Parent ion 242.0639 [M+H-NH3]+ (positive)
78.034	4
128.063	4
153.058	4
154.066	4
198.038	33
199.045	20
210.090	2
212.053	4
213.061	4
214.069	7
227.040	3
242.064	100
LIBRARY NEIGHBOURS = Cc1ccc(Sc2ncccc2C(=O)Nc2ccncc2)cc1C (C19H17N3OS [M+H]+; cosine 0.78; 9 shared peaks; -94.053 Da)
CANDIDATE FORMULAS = C8H13F3N2O4 (+1.7 ppm), C14H14N2OS (+1.9 ppm), C11H12F2N2O3 (+6.1 ppm); 27 CHNOPSFCl formulas within 10 ppm
FORMULA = C14H14N2OS
GROUPS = amide; benzene ring; pyridine
SMILES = Cc1ccc(Sc2ncccc2C(N)=O)cc1C
NAME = 2-[(3,4-dimethylphenyl)sulfanyl]pyridine-3-carboxamide
INSTRUMENT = Bruker timsTOF Pro 2
COLLISION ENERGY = stepped 20/40/60 eV
CCS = 146.9
